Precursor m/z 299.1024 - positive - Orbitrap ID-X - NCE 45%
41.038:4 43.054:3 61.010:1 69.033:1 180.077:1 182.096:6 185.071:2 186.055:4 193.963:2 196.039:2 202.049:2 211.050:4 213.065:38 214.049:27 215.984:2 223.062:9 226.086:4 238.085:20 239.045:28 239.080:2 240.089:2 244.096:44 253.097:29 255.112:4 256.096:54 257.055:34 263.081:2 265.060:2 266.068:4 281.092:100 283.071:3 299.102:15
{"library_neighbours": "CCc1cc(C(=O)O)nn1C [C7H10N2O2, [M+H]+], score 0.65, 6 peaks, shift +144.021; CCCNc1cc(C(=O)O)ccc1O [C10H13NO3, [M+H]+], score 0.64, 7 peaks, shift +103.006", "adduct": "[M+H]+", "formula": "C16H14N2O4", "fragments": "281.092 C16H13N2O3+, 257.055 C13H9N2O4+, 256.096 C15H14NO3+, 253.097 C15H13N2O2+, 239.045 C13H7N2O3+, 238.085 C15H12NO2+, 214.049 C12H8NO3+, 213.065 C12H9N2O2+", "neutral_losses": "H2O (water) to 281.092; C3H6 (propene) to 257.055; CH2O2 (formic acid (or H2O + CO)) to 253.097", "class": "Organoheterocyclic compounds > Benzopyrans > 1-benzopyrans", "name": "amlexanox", "smiles": "CC(C)c1ccc2oc3nc(N)c(C(=O)O)cc3c(=O)c2c1"}
